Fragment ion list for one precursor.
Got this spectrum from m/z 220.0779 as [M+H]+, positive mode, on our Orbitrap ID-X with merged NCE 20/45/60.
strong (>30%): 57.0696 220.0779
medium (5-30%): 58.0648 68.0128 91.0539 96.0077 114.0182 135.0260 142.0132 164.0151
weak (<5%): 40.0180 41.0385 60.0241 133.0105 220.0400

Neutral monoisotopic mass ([M+H]+): 220.0779 - 1.0073 = 219.0706 Da
5 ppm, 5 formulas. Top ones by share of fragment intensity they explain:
C9H11F2NO3 -0.3 ppm, 35%
C5H10FN7S +1.7 ppm, 31%
C12H10FNO2 +4.9 ppm, 31%
Looks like C9H11F2NO3 is the answer: fragments fit, -0.3 ppm, RDBE 4.
With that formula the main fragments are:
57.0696 C4H9+, loss of C5H3F2NO3; butyl cation
41.0385 C3H5+, loss of C6H7F2NO3
Match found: C9H11F2NO3 / CC(C)(C)c1nc(C(F)F)c(C(=O)O)o1
